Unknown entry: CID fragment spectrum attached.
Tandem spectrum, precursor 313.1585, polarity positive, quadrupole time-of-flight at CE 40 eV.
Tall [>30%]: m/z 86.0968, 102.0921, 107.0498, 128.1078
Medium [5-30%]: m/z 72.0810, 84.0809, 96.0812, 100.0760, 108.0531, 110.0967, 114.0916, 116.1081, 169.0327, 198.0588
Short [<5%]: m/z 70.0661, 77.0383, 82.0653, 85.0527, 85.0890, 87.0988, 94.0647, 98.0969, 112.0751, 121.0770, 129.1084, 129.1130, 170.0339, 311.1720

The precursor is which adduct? [M+H]+. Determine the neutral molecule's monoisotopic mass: 312.1508. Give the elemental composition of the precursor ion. C15H25N2O3S+. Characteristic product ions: 100.0760 = methylene-morpholinium. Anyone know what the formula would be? C15H24N2O3S. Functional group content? sulfone; secondary amine; tertiary amine; benzene ring; morpholine. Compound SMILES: CCN1CCOC(CNCc2ccc(S(C)(=O)=O)cc2)C1.
